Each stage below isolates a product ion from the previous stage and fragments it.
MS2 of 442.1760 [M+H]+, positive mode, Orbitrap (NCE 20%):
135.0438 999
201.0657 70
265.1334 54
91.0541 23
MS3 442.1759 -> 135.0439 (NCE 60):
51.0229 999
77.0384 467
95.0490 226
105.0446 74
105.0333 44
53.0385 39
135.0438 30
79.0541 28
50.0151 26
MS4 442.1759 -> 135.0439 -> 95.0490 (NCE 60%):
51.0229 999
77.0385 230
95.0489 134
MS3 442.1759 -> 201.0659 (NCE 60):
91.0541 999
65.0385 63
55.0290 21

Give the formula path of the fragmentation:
C26H24N3O4+ -(C18H17N3O2)-> C8H7O2+ -(C2O)-> C6H7O+
C26H24N3O4+ -(C15H15NO2)-> C11H9N2O2+
{"formula": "C26H23N3O4", "smiles": "O=C(NCc1ccc2c(c1)OCO2)c1cn(Cc2ccccc2)nc1OCc1ccccc1"}
